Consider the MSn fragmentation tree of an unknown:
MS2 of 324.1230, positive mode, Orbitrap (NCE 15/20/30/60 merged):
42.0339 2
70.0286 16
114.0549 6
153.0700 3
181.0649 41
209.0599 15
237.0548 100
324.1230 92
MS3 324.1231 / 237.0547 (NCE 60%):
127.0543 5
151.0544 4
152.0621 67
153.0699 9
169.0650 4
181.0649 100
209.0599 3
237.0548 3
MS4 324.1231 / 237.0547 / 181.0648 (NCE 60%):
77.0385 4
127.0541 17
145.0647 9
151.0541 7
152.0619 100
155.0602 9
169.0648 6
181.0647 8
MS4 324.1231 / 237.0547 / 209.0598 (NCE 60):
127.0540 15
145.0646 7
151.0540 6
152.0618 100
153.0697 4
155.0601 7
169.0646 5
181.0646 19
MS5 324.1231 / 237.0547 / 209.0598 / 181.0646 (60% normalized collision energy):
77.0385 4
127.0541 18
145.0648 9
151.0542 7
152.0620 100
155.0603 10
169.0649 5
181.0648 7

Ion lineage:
C19H18NO4+, minus C4H9NO gives C15H9O3+, minus C2O2 gives C13H9O+
C19H18NO4+, minus C4H9NO gives C15H9O3+, minus CO gives C14H9O2+, minus CO gives C13H9O+
Question: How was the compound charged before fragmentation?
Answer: [M+H]+
Question: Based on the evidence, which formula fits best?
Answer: C19H17NO4
Question: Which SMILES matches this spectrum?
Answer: O=C(c1c(-c2ccccc2)oc2ccc(O)cc12)N1CCOCC1
